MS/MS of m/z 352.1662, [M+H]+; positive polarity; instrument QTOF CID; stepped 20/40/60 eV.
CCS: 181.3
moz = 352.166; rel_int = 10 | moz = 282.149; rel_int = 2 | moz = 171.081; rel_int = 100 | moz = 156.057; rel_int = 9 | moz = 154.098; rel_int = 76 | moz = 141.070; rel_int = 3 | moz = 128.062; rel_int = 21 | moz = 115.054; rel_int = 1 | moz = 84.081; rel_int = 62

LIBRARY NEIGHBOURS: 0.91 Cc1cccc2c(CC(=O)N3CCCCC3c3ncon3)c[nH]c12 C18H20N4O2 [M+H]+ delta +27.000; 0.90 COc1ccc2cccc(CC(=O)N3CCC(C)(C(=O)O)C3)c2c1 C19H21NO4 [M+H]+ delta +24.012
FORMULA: C20H21N3O3
FRAGMENTS: 171.081 C12H11O+; 154.098 C7H12N3O+; 84.081 C5H10N+
SMILES: COc1ccc2cccc(CC(=O)N3CCCCC3c3ncon3)c2c1
